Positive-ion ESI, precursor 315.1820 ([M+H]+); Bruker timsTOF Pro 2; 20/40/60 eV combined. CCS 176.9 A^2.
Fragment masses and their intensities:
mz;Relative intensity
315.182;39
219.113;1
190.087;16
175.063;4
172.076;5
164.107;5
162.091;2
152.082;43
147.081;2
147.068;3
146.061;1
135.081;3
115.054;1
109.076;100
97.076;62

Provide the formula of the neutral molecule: C17H22N4O2. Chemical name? N-[(1,5-dimethyl-1H-pyrazol-4-yl)methyl]-7-methoxy-1,2,3,4-tetrahydroisoquinoline-2-carboxamide. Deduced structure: COc1ccc2c(c1)CN(C(=O)NCc1cnn(C)c1C)CC2.
